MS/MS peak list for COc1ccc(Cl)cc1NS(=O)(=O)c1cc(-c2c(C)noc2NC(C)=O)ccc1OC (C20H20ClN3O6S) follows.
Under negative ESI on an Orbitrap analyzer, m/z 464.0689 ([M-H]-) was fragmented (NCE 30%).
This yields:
strong (>30%): 215.0818 [C12H11N2O2-] 217.0975 [C12H13N2O2-] 311.0020 323.0703 364.0288 379.0523 [C17H16ClN2O4S-] 408.0186 422.0584 [C18H17ClN3O5S-]
